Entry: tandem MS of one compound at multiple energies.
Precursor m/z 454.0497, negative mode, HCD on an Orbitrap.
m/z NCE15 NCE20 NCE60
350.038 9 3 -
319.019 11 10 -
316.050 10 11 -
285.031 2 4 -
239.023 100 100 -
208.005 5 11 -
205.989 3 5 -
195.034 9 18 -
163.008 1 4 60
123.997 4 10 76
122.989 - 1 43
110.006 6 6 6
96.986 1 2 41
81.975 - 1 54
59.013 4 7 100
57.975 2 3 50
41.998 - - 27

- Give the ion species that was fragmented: [M-H]-
- What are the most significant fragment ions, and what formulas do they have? 163.008 C6H3N4S-; 123.997 C4H2N3S-; 122.989 C4HN3S-; 96.986 C3HN2S-; 81.975 C3NS-; 59.013 C2H3O2-; 57.975 CNS-; 41.998 CNO-
- Which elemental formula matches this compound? C16H17N5O7S2
- Annotation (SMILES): c1sc(N)nc1C(=NOC)C(=O)NC1C(=O)N2C(C(=O)O)=C(COC(C)=O)CSC12
- Identity: cefotaxime
